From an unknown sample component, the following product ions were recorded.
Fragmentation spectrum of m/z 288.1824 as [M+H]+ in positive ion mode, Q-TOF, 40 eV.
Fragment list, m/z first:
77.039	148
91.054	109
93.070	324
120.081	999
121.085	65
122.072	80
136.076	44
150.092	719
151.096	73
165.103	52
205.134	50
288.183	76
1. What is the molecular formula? C15H21N5O
2. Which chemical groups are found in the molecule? methoxy; secondary amine; pyridine
3. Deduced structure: COc1c(C)cnc(CNC2CCc3ncnn3C2)c1C
